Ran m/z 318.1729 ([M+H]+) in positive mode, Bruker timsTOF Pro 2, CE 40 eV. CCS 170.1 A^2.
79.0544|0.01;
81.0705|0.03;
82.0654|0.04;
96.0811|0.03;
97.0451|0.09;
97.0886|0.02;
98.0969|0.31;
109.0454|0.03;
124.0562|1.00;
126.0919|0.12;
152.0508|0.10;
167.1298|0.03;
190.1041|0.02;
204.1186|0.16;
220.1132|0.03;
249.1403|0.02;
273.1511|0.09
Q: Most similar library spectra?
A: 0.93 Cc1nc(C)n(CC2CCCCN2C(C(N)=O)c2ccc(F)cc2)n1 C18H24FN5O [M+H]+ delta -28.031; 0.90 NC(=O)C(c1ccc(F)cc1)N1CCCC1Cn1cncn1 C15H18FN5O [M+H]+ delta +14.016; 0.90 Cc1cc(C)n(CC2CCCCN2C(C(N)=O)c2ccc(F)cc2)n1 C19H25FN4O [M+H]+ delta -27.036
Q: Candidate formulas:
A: C8H22ClF2N9 (+0.5 ppm), C16H20FN5O (+1.4 ppm), C11H26F2N3O3P (-7.4 ppm); 25 CHNOPSFCl formulas within 10 ppm
Q: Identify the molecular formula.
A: C16H20FN5O
Q: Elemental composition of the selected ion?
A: C16H21FN5O+
Q: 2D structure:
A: NC(=O)C(c1ccc(F)cc1)N1CCCCC1Cn1cncn1
